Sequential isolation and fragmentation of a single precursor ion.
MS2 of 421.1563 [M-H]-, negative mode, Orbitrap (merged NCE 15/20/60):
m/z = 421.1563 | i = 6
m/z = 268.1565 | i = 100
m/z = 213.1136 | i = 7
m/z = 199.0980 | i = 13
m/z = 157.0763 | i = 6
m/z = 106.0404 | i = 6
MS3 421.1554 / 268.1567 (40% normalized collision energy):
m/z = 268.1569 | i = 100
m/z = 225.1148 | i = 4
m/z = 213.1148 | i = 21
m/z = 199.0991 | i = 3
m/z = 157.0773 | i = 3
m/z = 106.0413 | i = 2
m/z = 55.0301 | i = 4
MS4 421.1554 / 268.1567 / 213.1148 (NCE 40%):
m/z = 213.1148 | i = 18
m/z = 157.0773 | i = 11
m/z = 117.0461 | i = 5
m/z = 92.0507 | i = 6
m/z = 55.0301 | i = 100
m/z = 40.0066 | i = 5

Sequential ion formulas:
C22H22ClN6O-, minus C7H4ClNO gives C15H18N5-, minus C3H5N gives C12H13N4-
Which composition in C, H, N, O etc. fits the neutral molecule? C22H23ClN6O
Structure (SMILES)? Clc1ccc(NC(=O)N2CCN(c3nc(C)cc(Nc4ccccc4)n3)CC2)cc1
What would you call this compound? N-(4-CHLOROPHENYL)-4-[4-METHYL-6-(PHENYLAMINO)PYRIMIDIN-2-YL]PIPERAZINE-1-CARBOXAMIDE
